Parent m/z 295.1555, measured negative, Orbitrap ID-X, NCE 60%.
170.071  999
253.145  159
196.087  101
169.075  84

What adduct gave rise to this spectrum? [M-H]-. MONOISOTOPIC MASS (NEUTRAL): 296.1637. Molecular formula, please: C17H20N4O. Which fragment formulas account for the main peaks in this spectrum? 253.145 C15H17N4-; 196.087 C12H10N3-; 170.071 C10H8N3-; 169.075 C11H9N2-. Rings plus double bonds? 10. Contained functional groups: amide, benzene ring, piperidine, pyrimidine. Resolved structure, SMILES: CC(=O)N1CCC(Nc2cc(-c3ccccc3)ncn2)CC1.
